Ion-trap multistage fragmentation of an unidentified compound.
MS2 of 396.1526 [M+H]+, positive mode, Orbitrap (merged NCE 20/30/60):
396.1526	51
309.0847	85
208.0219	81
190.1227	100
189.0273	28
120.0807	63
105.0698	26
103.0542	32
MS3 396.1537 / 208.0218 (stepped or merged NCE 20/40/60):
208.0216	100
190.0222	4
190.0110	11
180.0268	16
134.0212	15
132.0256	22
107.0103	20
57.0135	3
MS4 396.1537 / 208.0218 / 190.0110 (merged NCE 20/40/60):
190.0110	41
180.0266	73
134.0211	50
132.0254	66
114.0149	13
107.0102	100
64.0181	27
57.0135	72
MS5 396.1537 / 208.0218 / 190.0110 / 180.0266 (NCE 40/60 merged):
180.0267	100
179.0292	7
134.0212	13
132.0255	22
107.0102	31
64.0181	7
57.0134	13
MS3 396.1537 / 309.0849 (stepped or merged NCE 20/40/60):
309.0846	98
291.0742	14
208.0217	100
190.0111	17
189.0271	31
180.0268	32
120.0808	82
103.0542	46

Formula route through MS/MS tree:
C19H21F3N3O3+, minus C4H9NO gives C15H12F3N2O2+
Formula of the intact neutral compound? C19H20F3N3O3
Connectivity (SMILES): C1COCCN1CC(NC(=O)c1cc(C(F)(F)F)c[nH]c1=O)c1ccccc1
